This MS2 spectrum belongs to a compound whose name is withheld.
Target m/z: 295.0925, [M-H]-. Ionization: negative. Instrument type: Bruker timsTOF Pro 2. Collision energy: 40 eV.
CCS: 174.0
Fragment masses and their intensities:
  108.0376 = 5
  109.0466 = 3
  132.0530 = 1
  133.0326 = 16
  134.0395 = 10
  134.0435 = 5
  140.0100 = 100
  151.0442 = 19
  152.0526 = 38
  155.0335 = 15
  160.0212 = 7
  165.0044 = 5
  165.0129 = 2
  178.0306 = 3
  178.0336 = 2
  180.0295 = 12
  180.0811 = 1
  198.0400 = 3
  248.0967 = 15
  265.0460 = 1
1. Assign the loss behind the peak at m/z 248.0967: CH3S
2. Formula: C14H17FN2O2S
3. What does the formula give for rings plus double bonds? 7
4. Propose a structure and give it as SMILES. CSCc1cc(C(=O)NC2CC(=O)N(C)C2)ccc1F
5. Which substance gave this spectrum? 4-fluoro-N-(1-methyl-5-oxopyrrolidin-3-yl)-3-[(methylsulfanyl)methyl]benzamide
